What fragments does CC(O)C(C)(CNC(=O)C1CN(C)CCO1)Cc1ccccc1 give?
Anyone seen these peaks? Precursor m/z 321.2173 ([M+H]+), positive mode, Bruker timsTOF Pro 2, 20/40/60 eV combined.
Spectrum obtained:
"70.066","11" / "72.081","5" / "91.055","15" / "100.076","100" / "115.055","6" / "117.070","30"
"131.086","2" / "145.098","13" / "157.098","13" / "159.117","14" / "176.144","4" / "303.207","41"
"321.218","96"
